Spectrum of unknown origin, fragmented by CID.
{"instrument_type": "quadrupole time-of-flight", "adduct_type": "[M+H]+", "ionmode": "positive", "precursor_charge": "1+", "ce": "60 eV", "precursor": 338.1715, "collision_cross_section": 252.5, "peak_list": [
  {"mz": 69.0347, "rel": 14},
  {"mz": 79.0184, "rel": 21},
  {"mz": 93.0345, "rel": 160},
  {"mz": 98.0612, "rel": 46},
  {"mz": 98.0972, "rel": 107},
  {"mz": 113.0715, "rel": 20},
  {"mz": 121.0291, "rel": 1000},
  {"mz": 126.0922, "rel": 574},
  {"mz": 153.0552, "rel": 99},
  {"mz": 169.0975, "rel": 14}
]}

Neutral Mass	337.1638
Fragments	126.0922 C7H12NO+, 121.0291 C7H5O2+, 93.0345 C6H5O+
Formula	C16H23N3O5
Smiles	COC(=O)c1cc(CNC(=O)NC(C)CN2CCCC2=O)oc1C
